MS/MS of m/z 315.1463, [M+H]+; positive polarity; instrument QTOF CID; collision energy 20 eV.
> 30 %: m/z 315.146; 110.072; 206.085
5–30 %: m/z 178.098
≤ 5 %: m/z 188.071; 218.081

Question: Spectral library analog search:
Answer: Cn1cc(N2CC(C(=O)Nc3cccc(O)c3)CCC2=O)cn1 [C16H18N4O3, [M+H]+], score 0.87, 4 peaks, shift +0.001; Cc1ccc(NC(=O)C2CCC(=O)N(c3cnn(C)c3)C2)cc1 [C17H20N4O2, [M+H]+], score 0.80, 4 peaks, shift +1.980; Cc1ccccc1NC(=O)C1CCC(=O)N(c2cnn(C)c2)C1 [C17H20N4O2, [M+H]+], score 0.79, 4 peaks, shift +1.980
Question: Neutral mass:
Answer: 314.1379
Question: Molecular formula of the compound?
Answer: C16H18N4O3
Question: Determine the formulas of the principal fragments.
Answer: 188.071 C11H10NO2+; 178.098 C9H12N3O+; 110.072 C5H8N3+
Question: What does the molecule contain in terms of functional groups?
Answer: amide, lactam, phenol, benzene ring, pyrazole
Question: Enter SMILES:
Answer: Cn1cc(N2CC(C(=O)Nc3ccccc3O)CCC2=O)cn1
